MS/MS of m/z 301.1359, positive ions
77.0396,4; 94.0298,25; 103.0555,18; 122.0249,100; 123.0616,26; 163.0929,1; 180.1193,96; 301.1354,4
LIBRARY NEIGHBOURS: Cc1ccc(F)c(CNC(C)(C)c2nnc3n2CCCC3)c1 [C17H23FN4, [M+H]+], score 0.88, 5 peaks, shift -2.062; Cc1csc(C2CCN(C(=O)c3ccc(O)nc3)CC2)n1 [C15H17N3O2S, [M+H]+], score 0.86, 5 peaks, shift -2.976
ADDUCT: [M+H]+
FORMULA: C17H17FN2O2
SMILES: O=C(c1cccnc1O)N(CCc1cccc(F)c1)C1CC1
INSTRUMENT: Bruker timsTOF Pro 2
COLLISION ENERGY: stepped 20/40/60 eV
CCS: 243.4
